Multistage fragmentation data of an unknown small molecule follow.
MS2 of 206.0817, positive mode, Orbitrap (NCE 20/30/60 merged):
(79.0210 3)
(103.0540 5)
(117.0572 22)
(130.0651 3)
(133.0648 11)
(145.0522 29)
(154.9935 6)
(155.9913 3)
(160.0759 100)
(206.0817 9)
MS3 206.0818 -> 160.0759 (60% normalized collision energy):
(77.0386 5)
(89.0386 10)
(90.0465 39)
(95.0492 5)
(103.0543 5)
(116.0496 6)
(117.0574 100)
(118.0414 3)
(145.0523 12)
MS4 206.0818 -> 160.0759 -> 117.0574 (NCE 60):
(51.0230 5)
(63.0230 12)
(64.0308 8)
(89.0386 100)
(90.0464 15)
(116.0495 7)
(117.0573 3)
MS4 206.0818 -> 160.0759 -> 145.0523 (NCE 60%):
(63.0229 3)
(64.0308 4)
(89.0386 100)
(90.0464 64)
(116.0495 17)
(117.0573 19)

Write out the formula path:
C11H12NO3+ -(CH2O2)-> C10H10NO+ -(C2H3O)-> C8H7N+
C11H12NO3+ -(CH2O2)-> C10H10NO+ -(CH3)-> C9H7NO+
Question: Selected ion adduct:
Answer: [M+H]+
Question: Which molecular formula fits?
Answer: C11H11NO3
Question: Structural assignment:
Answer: COc1ccc2[nH]cc(CC(=O)O)c2c1
Question: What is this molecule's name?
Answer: 5-Methoxyindole-3-acetic acid
